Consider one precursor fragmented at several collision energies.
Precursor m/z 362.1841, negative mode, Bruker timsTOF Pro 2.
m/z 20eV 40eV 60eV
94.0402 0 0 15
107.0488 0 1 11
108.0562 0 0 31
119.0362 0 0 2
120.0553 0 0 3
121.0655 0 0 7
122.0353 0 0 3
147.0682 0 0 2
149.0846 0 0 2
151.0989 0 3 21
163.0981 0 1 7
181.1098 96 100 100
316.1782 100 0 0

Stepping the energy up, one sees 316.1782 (C16H22N5O2-) lose its lead to 181.1098 (C8H13N4O-).
1. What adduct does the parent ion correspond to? [M+HCOO]-
2. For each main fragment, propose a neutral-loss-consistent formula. 316.1782 C16H22N5O2-; 181.1098 C8H13N4O-; 151.0989 C7H11N4-; 108.0562 C5H6N3-; 107.0488 C7H7O-; 94.0402 C4H4N3-
3. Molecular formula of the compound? C16H23N5O2
4. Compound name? N-methyl-2-propyl-N-{[(2S,3S)-3-(1H-1,2,4-triazol-5-yl)oxolan-2-yl]methyl}-1H-pyrrole-3-carboxamide
5. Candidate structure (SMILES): CCCc1[nH]ccc1C(=O)N(C)CC1OCCC1c1ncn[nH]1
